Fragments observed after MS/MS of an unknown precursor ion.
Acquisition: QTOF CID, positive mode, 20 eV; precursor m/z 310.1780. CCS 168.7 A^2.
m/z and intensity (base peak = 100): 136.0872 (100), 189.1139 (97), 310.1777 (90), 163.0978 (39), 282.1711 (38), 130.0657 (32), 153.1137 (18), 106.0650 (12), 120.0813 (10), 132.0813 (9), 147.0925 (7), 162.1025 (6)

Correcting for [M+H]+, the parent compound comes out at 310.1780 - 1.0073 = 309.1707 Da.
My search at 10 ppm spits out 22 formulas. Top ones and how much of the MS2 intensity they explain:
C16H19N7 +1.7 ppm, 100%
C13H20FN7O -2.0 ppm, 100%
C15H24ClN5 -4.2 ppm, 100%
C15H23N3O4 +6.0 ppm, 100%
C13H23N7S -9.2 ppm, 90%
Result: C16H19N7 (+1.7 ppm, RDBE 11). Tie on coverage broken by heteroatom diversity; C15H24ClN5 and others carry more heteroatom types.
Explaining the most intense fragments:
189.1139 C10H13N4+, loss of C6H7N3
163.0978 C8H11N4+, loss of C8H9N3
153.1137 C7H13N4+, loss of C9H7N3
136.0872 C7H10N3+, loss of C9H10N4
Cleavage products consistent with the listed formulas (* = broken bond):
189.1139 *C(*)NCc1cn(-c2ccccc2)nn1
163.0978 *CNC1CCc2nc(C)nn2C1
153.1137 *NC1CCc2nc(C)nn2C1
136.0872 *C1CCc2nc(C)nn2C1
The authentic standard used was 2-methyl-N-[(1-phenyl-1H-1,2,3-triazol-4-yl)methyl]-5H,6H,7H,8H-[1,2,4]triazolo[1,5-a]pyridin-6-amine, C16H19N7, SMILES c12nc(C)nn1CC(NCc1cn(-c3ccccc3)nn1)CC2.
